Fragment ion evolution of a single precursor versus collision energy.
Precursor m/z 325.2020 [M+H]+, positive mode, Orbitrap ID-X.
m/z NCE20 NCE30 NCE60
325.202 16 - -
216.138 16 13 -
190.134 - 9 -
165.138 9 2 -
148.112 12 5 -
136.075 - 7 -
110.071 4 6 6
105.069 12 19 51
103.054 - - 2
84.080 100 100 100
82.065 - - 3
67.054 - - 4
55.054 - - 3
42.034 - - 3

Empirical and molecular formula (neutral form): C19H24N4O. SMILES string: CC=Cc1cn(C2CN(C(=O)C(C)c3ccccc3)CC2C)nn1.
